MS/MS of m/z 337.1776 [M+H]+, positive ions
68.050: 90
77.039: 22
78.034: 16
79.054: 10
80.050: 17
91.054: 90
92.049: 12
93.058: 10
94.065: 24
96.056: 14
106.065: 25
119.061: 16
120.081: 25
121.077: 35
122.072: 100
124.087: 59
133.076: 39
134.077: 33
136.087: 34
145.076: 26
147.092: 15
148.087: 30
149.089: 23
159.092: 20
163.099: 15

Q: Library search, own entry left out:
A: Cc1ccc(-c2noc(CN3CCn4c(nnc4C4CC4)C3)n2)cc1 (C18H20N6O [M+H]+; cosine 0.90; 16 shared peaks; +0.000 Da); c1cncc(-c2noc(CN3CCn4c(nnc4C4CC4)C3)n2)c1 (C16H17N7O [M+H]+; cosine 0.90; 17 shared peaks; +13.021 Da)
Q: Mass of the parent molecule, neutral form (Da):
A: 336.1699
Q: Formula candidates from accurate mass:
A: C18H20N6O (+1.4 ppm), C15H21FN6O2 (-2.0 ppm), C17H24F4O2 (-2.7 ppm), C10H21FN8O4 (+9.9 ppm); 41 CHNOPSFCl formulas within 10 ppm
Q: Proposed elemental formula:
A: C18H20N6O
Q: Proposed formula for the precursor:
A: C18H21N6O+
Q: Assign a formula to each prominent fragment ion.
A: 148.087 C8H10N3+, 136.087 C7H10N3+, 133.076 C8H9N2+, 124.087 C6H10N3+, 122.072 C6H8N3+, 121.077 C7H9N2+, 91.054 C7H7+, 68.050 C4H6N+
Q: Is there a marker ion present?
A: 77.039 = phenyl
Q: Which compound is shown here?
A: 5-({3-cyclopropyl-5H,6H,7H,8H-[1,2,4]triazolo[4,3-a]pyrazin-7-yl}methyl)-3-(3-methylphenyl)-1,2,4-oxadiazole
Q: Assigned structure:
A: Cc1cccc(-c2noc(CN3CCn4c(nnc4C4CC4)C3)n2)c1
Q: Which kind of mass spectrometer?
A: Bruker timsTOF Pro 2
Q: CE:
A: 60 eV
Q: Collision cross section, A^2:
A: 174.5
